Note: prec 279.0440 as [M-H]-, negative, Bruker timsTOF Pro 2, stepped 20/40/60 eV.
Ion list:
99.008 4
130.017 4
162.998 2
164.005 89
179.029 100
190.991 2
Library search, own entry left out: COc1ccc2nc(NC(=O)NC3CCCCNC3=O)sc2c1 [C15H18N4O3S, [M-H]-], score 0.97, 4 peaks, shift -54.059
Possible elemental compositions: C13H5FN6O (+1.4 ppm), C12H12N2O4S (-1.8 ppm), C14H14Cl2N2 (-7.6 ppm), C9H10F6O3 (-7.6 ppm), C10H17O5PS (-7.7 ppm); 52 CHNOPSFCl formulas within 10 ppm
Predicted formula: C12H12N2O4S
Key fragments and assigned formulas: 179.029 C8H7N2OS-, 164.005 C7H4N2OS-, 99.008 C4H3O3-
RDB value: 8
Which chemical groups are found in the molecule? carboxylic acid; amide; methoxy; benzene ring; thiazole
Give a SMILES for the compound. COc1ccc2nc(NC(=O)CCC(=O)O)sc2c1
